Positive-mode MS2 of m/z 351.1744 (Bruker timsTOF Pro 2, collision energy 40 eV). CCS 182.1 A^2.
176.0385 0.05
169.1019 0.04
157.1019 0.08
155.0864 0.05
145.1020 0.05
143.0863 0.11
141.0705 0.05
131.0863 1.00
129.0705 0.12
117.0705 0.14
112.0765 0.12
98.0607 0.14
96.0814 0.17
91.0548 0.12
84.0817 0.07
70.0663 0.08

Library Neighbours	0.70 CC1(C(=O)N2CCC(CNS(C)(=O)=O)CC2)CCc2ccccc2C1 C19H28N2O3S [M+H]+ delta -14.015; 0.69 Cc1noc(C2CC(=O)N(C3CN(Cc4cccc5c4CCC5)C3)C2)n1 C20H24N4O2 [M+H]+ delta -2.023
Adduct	[M+H]+
Neutral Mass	350.1664
Candidate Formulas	C18H26N2O3S (+2.0 ppm), C17H31ClO3S (-3.2 ppm), C15H24F2N2O5 (+5.1 ppm), C18H23FN2O4 (+8.4 ppm), C14H22N8OS (+9.7 ppm); 53 CHNOPSFCl formulas within 10 ppm
Formula	C18H26N2O3S
Fragments	131.0863 C10H11+; 117.0705 C9H9+; 96.0814 C6H10N+
Smiles	CNS(=O)(=O)CC(=O)N1CCCC1CC1CCCc2ccccc21
